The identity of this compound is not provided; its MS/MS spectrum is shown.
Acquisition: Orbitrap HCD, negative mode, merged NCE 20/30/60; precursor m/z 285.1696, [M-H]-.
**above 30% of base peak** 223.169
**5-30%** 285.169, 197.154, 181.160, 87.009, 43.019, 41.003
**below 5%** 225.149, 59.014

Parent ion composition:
C15H25O5-
Annotate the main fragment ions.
223.169 C14H23O2-; 197.154 C12H21O2-; 43.019 C2H3O-
Name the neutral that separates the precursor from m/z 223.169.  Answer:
CH2O3
Identify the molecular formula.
C15H26O5
Moieties:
carboxylic acid; alcohol
SMILES:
CCCCCC=CCCCC(C(=O)O)C(O)CC(=O)O
